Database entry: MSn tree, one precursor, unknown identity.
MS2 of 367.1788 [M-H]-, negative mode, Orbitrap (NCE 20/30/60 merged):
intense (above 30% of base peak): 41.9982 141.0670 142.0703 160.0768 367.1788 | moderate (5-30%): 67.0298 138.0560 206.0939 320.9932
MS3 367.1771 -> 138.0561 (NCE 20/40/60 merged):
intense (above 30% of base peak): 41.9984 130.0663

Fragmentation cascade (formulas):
C20H23N4O3- -(C13H15N3O)-> C7H8NO2-
Molecular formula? C20H24N4O3. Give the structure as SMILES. O=C1CCc2cc(CC(=O)NC3CC(Cn4cccn4)CC3O)ccc2N1.
